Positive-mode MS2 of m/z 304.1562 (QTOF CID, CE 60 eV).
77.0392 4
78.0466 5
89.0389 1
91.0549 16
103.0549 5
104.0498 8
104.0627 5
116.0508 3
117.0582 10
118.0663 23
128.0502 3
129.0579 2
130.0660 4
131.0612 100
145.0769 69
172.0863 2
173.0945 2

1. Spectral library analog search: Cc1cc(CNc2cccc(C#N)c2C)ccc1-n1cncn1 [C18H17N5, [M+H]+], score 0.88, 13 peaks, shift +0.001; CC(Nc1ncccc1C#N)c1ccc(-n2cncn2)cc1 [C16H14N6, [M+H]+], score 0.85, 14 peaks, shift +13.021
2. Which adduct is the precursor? [M+H]+
3. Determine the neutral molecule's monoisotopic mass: 303.1484
4. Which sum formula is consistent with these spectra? C18H17N5
5. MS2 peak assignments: 145.0769 C9H9N2+, 131.0612 C8H7N2+, 118.0663 C8H8N+, 117.0582 C8H7N+, 104.0627 C8H8+, 104.0498 C7H6N+, 103.0549 C8H7+, 91.0549 C7H7+
6. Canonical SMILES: Cc1cc(CNc2ccc(CC#N)cc2)ccc1-n1cncn1
